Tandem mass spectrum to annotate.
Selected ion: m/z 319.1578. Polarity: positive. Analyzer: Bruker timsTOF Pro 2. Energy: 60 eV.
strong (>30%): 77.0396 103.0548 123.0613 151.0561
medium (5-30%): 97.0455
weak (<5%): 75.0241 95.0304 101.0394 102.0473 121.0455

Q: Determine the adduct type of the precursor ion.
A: [M+H]+
Q: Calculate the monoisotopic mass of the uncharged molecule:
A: 318.1492
Q: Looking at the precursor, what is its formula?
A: C16H20FN4O2+
Q: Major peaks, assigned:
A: 151.0561 C9H8FO+, 123.0613 C8H8F+
Q: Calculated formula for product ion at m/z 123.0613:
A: C8H8F+
Q: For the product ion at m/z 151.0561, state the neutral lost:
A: C7H12N4O
Q: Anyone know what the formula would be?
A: C16H19FN4O2
Q: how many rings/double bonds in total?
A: 9
Q: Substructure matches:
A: amide; aniline nitrogen; benzene ring; piperidine; aryl fluoride
Q: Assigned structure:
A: Cc1cc(C(=O)N2CCCC(c3nnc(N)o3)C2)cc(C)c1F
Q: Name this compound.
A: 5-[1-(4-fluoro-3,5-dimethylbenzoyl)piperidin-3-yl]-1,3,4-oxadiazol-2-amine
